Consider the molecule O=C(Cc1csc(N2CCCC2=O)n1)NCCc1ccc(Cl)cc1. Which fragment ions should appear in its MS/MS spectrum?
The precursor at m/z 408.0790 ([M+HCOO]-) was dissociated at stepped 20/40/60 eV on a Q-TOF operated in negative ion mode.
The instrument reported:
mz = np.array([363.079, 362.109, 362.083, 362.071, 341.097, 340.115, 340.091, 226.062, 113.020, 93.013, 82.028])
ab = np.array([6, 8, 38, 100, 6, 3, 6, 67, 6, 8, 5])
assignment = ["C17H18ClN3O2S-", "", "", "C17H17ClN3O2S-", "", "", "", "", "", "", "C4H4NO-"]
CCS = 186.8
